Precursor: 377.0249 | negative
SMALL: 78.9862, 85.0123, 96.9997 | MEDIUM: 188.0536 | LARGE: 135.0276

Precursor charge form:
[M-H]-
Possible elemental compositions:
C14H13F3N2O3S2 (+0.5 ppm), C18H16FO2PS2 (+2.2 ppm), C15H6F4N6S (+2.9 ppm); 204 CHNOPSFCl formulas within 10 ppm
Formula:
C14H13F3N2O3S2
Present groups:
amide, sulfone, benzene ring, thiazole, trifluoromethyl
Please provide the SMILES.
O=C(CS(=O)(=O)Cc1csc(-c2ccccc2)n1)NCC(F)(F)F
Which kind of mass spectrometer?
Bruker timsTOF Pro 2
Energy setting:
60 eV
CCS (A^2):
183.1
